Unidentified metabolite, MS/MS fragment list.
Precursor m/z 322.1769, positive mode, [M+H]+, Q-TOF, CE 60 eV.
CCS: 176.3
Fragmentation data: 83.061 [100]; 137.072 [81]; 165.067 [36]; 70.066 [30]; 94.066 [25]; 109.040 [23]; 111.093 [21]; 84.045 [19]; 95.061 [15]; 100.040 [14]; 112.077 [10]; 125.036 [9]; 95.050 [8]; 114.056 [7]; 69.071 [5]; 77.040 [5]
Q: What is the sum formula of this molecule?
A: C16H23N3O4
Q: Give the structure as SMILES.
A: O=C(O)CC1CCCN1C(=O)CCc1nc(C2CCCC2)no1
